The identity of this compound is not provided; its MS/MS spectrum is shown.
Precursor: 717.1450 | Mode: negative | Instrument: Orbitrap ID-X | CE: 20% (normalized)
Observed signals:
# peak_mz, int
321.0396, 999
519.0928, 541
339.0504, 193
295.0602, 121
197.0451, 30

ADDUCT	[M-H]-
FORMULA	C36H30O16
GROUPS	carboxylic acid, ester, phenol, benzene ring
SMILES	Oc1ccc(CC(OC(=O)C2c3c(C=CC(=O)OC(Cc4ccc(O)c(O)c4)C(=O)O)ccc(O)c3OC2c2ccc(O)c(O)c2)C(=O)O)cc1O
NAME	Salvianolic acid B
